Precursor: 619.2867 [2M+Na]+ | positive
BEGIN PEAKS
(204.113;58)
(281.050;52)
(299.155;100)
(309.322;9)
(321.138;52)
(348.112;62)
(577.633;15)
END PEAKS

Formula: C15H20F2N2O2
Name: 1-[2-(2,4-difluorophenyl)ethyl]-3-[1-(oxolan-2-yl)ethyl]urea
Smiles: CC(NC(=O)NCCc1ccc(F)cc1F)C1CCCO1
Instrument: Bruker timsTOF Pro 2
Collision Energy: 20/40/60 eV combined
Ccs: 226.2
